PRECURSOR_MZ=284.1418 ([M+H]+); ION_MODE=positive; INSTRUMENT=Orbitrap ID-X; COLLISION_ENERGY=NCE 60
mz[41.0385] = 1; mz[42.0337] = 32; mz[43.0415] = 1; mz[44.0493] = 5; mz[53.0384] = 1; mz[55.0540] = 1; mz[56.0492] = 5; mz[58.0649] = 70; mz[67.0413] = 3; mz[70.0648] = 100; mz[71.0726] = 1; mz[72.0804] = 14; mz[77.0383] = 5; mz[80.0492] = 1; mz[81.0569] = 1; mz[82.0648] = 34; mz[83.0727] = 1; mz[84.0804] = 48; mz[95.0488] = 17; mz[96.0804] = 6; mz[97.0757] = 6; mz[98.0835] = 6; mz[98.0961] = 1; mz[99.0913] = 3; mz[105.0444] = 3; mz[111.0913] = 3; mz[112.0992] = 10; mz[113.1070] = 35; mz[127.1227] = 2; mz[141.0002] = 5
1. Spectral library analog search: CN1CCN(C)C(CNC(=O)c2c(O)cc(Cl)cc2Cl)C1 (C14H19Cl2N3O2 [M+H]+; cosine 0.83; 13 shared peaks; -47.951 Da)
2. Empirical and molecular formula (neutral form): C13H21N3O2S
3. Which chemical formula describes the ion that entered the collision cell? C13H22N3O2S+
4. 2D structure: CN1CCN(C)C(CNS(=O)(=O)c2ccccc2)C1
